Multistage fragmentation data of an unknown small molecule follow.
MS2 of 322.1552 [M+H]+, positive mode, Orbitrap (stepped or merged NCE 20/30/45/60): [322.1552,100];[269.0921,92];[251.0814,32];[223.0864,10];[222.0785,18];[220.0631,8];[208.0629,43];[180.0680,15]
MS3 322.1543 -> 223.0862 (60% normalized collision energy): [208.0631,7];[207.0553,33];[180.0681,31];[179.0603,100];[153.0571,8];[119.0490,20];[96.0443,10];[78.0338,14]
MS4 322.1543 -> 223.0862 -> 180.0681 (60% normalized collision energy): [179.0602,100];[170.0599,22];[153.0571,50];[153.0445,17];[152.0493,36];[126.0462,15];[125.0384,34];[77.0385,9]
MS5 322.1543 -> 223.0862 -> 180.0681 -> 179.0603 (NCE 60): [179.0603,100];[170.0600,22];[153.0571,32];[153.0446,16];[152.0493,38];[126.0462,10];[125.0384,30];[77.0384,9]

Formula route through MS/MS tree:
C19H20N3O2+ -(C5H9NO)-> C14H11N2O+ -(C2H3O)-> C12H8N2+ -(H)-> C12H7N2+
{"formula": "C19H19N3O2", "smiles": "COc1ccc(-c2c(C(=O)N3CCCC3)nc3ccccn23)cc1", "name": "1-[3-(4-METHOXYPHENYL)IMIDAZO[1,2-A]PYRIDINE-2-CARBONYL]PYRROLIDINE"}
